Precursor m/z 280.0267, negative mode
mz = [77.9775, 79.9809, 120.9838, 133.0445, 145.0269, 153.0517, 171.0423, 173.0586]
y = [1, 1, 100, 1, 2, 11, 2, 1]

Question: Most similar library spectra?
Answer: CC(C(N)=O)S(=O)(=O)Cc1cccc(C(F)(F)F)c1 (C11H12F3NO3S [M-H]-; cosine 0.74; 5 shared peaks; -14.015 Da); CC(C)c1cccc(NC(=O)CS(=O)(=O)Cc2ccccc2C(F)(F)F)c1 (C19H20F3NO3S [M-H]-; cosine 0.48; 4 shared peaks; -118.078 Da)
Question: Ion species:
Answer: [M-H]-
Question: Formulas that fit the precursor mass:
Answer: C7H11F4NO4S (-1.8 ppm), C10H10F3NO3S (+2.2 ppm), C7H9ClFN5O4 (+4.5 ppm); 41 CHNOPSFCl formulas within 10 ppm
Question: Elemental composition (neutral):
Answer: C10H10F3NO3S
Question: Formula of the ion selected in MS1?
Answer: C10H9F3NO3S-
Question: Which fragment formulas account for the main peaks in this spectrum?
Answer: 120.9838 C2H3NO3S-
Question: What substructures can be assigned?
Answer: amide, sulfone, benzene ring, trifluoromethyl
Question: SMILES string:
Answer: FC(F)(F)c1cccc(CS(=O)(=O)CC(N)=O)c1
Question: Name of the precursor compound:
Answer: 2-{[3-(trifluoromethyl)phenyl]methanesulfonyl}acetamide
Question: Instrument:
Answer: Bruker timsTOF Pro 2
Question: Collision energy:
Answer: 40 eV
Question: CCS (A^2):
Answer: 153.9
